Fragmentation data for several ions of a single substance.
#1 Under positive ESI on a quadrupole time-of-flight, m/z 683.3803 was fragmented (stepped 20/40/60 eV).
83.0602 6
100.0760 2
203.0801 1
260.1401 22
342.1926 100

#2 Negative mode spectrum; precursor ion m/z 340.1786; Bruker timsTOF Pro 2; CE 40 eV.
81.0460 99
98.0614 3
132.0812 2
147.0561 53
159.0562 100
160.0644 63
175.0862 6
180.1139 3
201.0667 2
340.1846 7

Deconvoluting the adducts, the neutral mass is 341.1865 from 683.3803 as [2M+H]+; 341.1859 from 340.1786 as [M-H]-.
formula	C18H23N5O2
fragments	from the [2M+H]+ precursor, 342.1926 C18H24N5O2+; 260.1401 C14H18N3O2+; 83.0602 C4H7N2+
smiles	Cc1[nH]c(=O)c(C#N)c(C)c1CCC(=O)NCCCn1ccnc1C
